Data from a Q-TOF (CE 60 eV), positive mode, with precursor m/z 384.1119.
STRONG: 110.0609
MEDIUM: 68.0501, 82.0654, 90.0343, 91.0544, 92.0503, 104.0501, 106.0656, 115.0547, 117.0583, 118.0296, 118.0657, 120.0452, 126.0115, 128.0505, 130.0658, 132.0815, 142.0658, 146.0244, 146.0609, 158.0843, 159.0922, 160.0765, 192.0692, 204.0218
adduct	[M+H]+
candidate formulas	C15H21ClF3N3OS (+0.1 ppm), C20H18ClN3O3 (+2.5 ppm), C18H14FN5O4 (+4.3 ppm); 139 CHNOPSFCl formulas within 10 ppm
formula	C20H18ClN3O3
fragments	146.0609 C9H8NO+; 118.0657 C8H8N+; 110.0609 C6H8NO+; 92.0503 C6H6N+; 90.0343 C6H4N+
smiles	Cc1noc(C)c1CC(=O)Nc1cccc(C(=O)Nc2ccc(Cl)cc2)c1
